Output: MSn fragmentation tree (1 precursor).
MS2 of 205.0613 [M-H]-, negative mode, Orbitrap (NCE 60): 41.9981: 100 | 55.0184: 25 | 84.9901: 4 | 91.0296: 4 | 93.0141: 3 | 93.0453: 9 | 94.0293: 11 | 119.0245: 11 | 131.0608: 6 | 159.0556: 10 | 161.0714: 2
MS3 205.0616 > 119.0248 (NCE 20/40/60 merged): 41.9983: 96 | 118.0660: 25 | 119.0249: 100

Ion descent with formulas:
C10H9N2O3- -(C4H6O2)-> C6H3N2O-
{"formula": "C10H10N2O3", "smiles": "CC1(C(=O)O)CC(=O)N=C2C=CC=CN21"}
